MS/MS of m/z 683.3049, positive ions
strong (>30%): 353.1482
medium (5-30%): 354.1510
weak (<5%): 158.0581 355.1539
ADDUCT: [2M+Na]+
FORMULA: C18H22N2O4
PRECURSOR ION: C36H44N4NaO8+
GROUPS: amide, methoxy, benzene ring, pyridine
SMILES: C(=O)(COCc1ccc(OC)cc1)NCc1c(C)cc(C)[nH]c1=O
INSTRUMENT: Bruker timsTOF Pro 2
COLLISION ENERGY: 40 eV
CCS: 253.8
